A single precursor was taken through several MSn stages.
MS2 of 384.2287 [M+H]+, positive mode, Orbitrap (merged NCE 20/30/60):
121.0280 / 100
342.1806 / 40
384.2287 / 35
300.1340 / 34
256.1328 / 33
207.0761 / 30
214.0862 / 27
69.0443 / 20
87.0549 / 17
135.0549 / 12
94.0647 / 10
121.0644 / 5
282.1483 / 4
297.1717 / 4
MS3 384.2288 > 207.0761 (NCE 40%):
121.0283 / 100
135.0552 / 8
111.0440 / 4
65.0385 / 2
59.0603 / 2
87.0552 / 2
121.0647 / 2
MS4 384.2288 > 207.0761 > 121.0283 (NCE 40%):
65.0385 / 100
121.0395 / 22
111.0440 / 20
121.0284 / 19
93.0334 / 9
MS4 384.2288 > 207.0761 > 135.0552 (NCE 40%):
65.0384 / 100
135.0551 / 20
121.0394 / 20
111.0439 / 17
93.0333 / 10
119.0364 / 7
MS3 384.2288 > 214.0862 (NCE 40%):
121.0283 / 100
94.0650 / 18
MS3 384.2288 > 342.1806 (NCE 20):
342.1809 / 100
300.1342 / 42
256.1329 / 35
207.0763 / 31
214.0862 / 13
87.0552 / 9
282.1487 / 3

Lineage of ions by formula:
C22H30N3O3+ -(C12H19N)-> C10H11N2O3+ -(C3H6N2O)-> C7H5O2+
C22H30N3O3+ -(C12H19N)-> C10H11N2O3+ -(C3H4O2)-> C7H7N2O+
C22H30N3O3+ -(C3H6)-> C19H24N3O3+
formula: C22H29N3O3
smiles: CC(Oc1ccc(C(=O)Nc2c(C(C)C)cccc2C(C)C)cc1)C(=O)NN
